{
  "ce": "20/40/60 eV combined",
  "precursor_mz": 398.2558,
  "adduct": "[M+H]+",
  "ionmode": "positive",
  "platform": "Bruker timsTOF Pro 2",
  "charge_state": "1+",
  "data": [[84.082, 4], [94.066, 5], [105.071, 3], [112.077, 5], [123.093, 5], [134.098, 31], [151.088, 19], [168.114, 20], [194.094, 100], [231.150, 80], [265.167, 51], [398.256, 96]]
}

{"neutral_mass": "397.2478", "precursor_ion": "C22H32N5O2+", "fragments": "265.167 C13H21N4O2+; 231.150 C14H19N2O+; 194.094 C9H12N3O2+; 168.114 C8H14N3O+; 134.098 C9H12N+", "diagnostic_ions": "84.082 = tetrahydropyridinium (piperidine type)", "formula": "C22H31N5O2", "rdbe": "10", "groups": "tertiary amine; urea; benzene ring; piperidine", "smiles": "c12ccccc1CN(C(C)(C)CNC(=O)N1CCC(c3nc(C)no3)CC1)CC2"}
